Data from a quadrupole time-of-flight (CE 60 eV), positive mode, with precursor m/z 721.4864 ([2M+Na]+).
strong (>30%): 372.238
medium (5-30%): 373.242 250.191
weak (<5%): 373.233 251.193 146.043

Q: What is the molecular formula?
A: C18H31N5O2
Q: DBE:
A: 6
Q: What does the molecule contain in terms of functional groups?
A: amide; tertiary amine; piperazine; morpholine; pyrazole
Q: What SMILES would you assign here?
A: Cc1cc(CC(=O)N2CCN(CC3CN(C(C)C)CCO3)CC2)n[nH]1
